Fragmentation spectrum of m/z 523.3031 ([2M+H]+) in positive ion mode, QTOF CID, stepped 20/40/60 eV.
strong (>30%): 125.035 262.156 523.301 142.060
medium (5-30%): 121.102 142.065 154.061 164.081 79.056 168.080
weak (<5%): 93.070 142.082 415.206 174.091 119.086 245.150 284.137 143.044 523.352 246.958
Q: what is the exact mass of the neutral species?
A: 261.1477
Q: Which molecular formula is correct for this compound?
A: C14H19N3O2
Q: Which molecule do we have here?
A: 1-cyclopropyl-2-(5-methoxy-1H-pyrazole-3-carbonyl)-2-azaspiro[3.3]heptane
Q: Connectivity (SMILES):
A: COc1cc(C(=O)N2CC3(CCC3)C2C2CC2)n[nH]1
